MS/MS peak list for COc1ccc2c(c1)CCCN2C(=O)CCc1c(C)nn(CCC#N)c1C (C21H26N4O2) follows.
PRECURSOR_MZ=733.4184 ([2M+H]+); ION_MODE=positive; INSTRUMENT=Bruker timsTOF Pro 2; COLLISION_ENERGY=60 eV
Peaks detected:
{"m_z": [162.1033,164.0976,164.1071,204.1116,367.2142],
 "int": [100,8,44,19,7]}
Ion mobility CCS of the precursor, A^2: 268.7
